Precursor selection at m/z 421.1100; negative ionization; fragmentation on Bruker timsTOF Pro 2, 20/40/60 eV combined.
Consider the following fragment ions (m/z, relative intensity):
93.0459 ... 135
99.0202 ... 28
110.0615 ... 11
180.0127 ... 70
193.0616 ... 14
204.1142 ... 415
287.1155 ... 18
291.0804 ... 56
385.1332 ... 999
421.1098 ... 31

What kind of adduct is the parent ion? [M+Cl]-. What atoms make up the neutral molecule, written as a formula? C19H22N4O3S. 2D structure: Cc1ccc(C(=O)NCC(=O)N2CCC(C(=O)Nc3ccncc3)CC2)s1.
